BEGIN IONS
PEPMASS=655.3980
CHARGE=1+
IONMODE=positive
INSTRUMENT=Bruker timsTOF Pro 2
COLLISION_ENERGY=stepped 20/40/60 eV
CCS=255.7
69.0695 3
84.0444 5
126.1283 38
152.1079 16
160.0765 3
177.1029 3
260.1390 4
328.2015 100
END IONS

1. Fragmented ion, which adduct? [2M+H]+
2. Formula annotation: C19H25N3O2
3. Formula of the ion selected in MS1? C38H51N6O4+
4. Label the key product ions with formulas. 328.2015 C19H26N3O2+, 260.1390 C14H18N3O2+, 160.0765 C10H10NO+, 152.1079 C9H14NO+, 126.1283 C8H16N+, 84.0444 C4H6NO+, 69.0695 C5H9+
5. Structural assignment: c12ccccc1NC(=O)CC2CNC(=O)N(C1CCCC1)C1CC1
